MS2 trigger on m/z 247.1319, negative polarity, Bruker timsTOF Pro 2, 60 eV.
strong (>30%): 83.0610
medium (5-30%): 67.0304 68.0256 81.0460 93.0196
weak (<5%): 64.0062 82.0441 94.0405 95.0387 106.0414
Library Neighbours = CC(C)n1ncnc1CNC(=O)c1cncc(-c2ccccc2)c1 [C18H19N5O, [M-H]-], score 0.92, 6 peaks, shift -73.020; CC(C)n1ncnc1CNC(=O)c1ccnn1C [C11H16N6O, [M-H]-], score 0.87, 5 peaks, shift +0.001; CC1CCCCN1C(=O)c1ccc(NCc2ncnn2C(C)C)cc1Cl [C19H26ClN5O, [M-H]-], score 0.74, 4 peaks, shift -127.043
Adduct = [M-H]-
Neutral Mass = 248.1386
Formula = C11H16N6O
Precursor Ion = C11H15N6O-
Smiles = Cc1cc(C(=O)NCc2ncnn2C(C)C)[nH]n1
